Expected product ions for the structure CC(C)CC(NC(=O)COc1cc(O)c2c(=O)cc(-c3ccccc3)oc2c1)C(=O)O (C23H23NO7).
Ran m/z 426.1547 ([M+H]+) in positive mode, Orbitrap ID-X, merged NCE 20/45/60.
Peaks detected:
strong (>30%): 237.055 [C15H9O3+] 255.065 [C15H11O4+] 267.065 [C16H11O4+] 426.156 [C23H24NO7+]
medium (5-30%): 42.034 [C2H4N+] 86.096 [C5H12N+] 107.013 233.082 239.070 [C15H11O3+] 295.060 [C17H11O5+] 380.150 [C22H22NO5+]
